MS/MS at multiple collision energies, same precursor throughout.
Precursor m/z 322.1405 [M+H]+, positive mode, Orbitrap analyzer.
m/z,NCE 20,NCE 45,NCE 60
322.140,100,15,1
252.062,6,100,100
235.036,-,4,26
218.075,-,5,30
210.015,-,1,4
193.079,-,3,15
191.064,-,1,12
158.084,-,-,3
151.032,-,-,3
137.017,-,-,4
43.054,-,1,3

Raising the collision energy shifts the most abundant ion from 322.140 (C16H24N3S2+) to 252.062 (C11H14N3S2+).
1. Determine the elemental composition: C16H23N3S2
2. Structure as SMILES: CC(C)CCSc1nc(N)c2c3c(sc2n1)CC(C)CC3
